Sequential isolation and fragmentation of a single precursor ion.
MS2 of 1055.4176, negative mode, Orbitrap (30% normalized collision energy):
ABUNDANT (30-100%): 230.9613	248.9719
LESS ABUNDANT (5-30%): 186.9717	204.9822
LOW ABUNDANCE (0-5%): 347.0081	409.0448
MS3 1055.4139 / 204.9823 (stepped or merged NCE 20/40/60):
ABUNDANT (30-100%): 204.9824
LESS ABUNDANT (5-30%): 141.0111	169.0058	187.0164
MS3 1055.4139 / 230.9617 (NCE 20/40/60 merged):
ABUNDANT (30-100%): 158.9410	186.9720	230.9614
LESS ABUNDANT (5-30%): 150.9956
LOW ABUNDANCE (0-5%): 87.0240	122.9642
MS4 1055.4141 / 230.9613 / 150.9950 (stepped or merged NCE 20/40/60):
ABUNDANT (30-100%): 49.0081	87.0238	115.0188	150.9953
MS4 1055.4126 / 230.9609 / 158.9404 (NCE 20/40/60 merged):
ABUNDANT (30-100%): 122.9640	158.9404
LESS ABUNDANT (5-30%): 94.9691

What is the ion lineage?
C52H73Cl2O18-, minus C44H66O16 gives C8H7Cl2O2-
C52H73Cl2O18-, minus C43H68O15 gives C9H5Cl2O3-
Adduct: [M-H]-
Formula: C52H74Cl2O18
Class: Phenylpropanoids and polyketides > Macrolides and analogues
Smiles: CCc1c(Cl)c(O)c(Cl)c(O)c1C(=O)OC1C(C)OC(OCC2=CC=CCC(O)C(C)=CC(CC)C(OC3OC(C)(C)C(OC(=O)C(C)C)C(O)C3O)C(C)=CC(C)=CCC(C(C)O)OC2=O)C(OC)C1O
Name: Fidaxomicin
